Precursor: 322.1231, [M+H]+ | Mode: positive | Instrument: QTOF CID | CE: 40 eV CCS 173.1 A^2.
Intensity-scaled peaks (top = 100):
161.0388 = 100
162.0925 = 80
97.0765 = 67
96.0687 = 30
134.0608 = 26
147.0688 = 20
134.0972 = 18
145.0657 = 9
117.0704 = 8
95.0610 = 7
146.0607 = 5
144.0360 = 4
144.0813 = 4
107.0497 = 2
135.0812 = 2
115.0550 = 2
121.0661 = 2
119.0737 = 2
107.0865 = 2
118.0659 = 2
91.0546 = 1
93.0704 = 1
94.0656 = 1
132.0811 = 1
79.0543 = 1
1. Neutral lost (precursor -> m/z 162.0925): C5H8N2O2S
2. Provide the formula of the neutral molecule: C15H19N3O3S
3. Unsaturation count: 8
4. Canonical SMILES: Cc1ccc2c(c1)OC(C)CN2S(=O)(=O)c1c(C)n[nH]c1C
